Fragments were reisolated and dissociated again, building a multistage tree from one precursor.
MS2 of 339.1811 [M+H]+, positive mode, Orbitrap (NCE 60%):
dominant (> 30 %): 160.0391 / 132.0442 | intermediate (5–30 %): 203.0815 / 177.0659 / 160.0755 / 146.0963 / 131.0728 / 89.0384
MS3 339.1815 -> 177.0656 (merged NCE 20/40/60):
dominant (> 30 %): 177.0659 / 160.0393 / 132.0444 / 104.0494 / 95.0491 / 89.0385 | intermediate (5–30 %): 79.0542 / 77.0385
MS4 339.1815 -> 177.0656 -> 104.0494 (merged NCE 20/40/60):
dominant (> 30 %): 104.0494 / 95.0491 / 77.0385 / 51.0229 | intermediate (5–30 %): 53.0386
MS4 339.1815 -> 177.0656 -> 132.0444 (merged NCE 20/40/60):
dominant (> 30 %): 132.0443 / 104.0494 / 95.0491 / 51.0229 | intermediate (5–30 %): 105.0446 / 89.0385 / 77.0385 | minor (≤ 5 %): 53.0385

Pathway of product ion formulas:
C19H23N4O2+ -(C10H14N2)-> C9H9N2O2+ -(C2H3NO2)-> C7H6N+
C19H23N4O2+ -(C10H14N2)-> C9H9N2O2+ -(CH3NO)-> C8H6NO+
Formula	C19H22N4O2
Smiles	CN1CCN(C(=O)c2ccc(CNC(N)=O)cc2)Cc2ccccc21
